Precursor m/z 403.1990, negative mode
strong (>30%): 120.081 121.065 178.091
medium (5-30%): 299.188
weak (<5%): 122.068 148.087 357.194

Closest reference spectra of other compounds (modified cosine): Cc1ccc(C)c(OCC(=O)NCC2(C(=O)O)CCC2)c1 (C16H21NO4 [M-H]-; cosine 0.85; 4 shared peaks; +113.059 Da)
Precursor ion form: [M+HCOO]-
Formula: C19H26N4O3
Determine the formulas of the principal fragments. 299.188 C17H23N4O-, 148.087 C8H10N3-, 121.065 C8H9O-, 120.081 C8H10N-
SMILES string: n1cn(C)c(C2CC(O)C(CNC(=O)COc3c(C)cccc3C)C2)n1
Instrument: Bruker timsTOF Pro 2
Energy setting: 40 eV
CCS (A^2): 193.2
